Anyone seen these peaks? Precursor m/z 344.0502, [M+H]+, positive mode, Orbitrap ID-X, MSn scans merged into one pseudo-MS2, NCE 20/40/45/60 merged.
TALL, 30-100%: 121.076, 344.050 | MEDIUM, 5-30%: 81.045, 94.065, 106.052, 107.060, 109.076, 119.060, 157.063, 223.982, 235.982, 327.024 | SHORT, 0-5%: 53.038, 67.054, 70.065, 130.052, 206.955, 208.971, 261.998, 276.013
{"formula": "C15H14BrN5", "smiles": "Brc1ccc2ncnc(N3CC(Cn4ccnc4)C3)c2c1"}
